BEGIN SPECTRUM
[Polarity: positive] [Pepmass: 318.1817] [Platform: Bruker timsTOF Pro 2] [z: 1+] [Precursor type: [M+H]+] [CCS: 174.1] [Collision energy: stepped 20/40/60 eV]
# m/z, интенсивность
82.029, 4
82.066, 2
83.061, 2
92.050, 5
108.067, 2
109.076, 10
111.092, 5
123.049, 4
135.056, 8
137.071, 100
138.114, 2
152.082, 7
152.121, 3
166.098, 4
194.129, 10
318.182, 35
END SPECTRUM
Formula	C17H23N3O3
Rdbe	8
Groups	amide; methoxy; benzene ring; pyrazole
Smiles	CCc1c(C(=O)NCC(C)Oc2ccc(OC)cc2)cnn1C
